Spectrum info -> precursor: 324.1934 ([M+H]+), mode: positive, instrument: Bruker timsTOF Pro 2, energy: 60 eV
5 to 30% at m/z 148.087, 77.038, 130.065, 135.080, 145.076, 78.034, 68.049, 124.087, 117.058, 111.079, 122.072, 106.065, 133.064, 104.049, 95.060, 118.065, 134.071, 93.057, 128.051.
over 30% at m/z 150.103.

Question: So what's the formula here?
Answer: C17H21N7
Question: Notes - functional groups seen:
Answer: secondary amine, benzene ring
Question: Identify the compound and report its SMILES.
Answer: CCc1nc2n(n1)CC(NCc1cn(-c3ccccc3)nn1)CC2
